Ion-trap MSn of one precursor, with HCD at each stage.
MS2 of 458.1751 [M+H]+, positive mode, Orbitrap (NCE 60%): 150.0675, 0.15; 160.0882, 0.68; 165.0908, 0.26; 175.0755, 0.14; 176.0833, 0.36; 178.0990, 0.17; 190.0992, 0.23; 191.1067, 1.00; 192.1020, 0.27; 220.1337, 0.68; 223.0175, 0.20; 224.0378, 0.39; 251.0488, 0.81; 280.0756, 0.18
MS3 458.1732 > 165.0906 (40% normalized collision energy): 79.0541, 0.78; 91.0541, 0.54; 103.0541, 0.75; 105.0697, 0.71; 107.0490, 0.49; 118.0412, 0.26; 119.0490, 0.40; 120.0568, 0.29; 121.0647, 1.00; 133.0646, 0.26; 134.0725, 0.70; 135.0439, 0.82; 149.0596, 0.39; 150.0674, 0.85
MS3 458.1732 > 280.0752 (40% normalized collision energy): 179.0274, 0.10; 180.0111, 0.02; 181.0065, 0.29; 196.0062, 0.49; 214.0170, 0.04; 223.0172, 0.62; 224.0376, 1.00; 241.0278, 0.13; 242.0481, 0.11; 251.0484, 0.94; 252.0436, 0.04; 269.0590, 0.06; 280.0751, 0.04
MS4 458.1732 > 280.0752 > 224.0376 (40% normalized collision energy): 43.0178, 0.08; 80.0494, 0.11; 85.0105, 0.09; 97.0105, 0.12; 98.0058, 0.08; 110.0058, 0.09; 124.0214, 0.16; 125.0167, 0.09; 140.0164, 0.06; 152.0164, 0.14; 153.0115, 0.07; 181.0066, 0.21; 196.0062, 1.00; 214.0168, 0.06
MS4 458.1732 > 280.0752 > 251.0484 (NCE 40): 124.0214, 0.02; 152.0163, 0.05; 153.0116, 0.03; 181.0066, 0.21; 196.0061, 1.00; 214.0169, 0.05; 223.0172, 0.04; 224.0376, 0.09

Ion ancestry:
C23H28N3O5S+ -(C13H15N3O3S)-> C10H13O2+
C23H28N3O5S+ -(C11H14O2)-> C12H14N3O3S+ -(C2H4N2)-> C10H10NO3S+
C23H28N3O5S+ -(C11H14O2)-> C12H14N3O3S+ -(CH3N)-> C11H11N2O3S+
{"formula": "C23H27N3O5S", "smiles": "CCOC(=O)c1sc2nc(CN3CCc4cc(OC)c(OC)cc4C3C)[nH]c(=O)c2c1C"}
